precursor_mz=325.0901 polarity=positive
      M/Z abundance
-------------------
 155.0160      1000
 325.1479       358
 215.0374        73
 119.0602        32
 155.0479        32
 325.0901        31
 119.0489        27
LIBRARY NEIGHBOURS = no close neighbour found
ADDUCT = [M+H]+
NEUTRAL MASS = 324.0820
CANDIDATE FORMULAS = C14H19F3OS2 (-0.4 ppm), C19H16O3S (+2.5 ppm), C10H21N4O2PS2 (-4.7 ppm); 39 CHNOPSFCl formulas within 5 ppm
FORMULA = C19H16O3S
FRAGMENTS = 155.0160 C7H7O2S+
SMILES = O=S(=O)(CC(=O)c1ccc2ccccc2c1)c1ccc(C)cc1
NAME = 1-(2-Naphthyl)-2-tosylethanone
INSTRUMENT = Orbitrap ID-X
COLLISION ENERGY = 20% (normalized)
